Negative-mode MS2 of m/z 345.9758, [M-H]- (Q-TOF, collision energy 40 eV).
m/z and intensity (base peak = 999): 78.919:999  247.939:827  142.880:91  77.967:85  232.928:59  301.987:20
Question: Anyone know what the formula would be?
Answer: C12H14BrNO4S
Question: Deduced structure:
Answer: C(=O)(O)C1CC(NS(=O)(=O)c2ccc(C)cc2Br)C1
